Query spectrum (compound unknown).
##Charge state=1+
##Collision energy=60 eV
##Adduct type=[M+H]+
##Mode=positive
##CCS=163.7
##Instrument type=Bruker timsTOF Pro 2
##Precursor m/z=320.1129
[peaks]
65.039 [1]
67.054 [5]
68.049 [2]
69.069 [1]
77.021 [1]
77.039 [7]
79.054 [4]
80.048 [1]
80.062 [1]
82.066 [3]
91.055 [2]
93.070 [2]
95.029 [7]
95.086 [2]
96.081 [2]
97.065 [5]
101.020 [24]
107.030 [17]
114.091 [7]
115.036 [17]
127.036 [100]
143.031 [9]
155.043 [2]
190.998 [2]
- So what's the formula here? C14H19F2NO3S
- Which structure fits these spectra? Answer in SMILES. Cc1cc(F)c(S(=O)(=O)NC(C)CC2CCOC2)cc1F
- Compound: 2,5-difluoro-4-methyl-N-[1-(oxolan-3-yl)propan-2-yl]benzene-1-sulfonamide
